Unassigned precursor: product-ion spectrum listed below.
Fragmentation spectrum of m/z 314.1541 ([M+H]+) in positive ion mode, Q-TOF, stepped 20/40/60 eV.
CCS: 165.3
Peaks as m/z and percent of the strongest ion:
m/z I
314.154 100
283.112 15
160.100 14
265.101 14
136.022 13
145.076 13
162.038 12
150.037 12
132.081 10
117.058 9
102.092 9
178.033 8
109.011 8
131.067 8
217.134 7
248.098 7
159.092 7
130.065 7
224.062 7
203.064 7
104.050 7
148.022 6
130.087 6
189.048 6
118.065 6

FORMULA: C14H23N3O3S
SMILES: CNS(=O)(=O)c1ccccc1N1CCN(CCOC)CC1
NAME: 2-[4-(2-methoxyethyl)piperazin-1-yl]-N-methylbenzene-1-sulfonamide
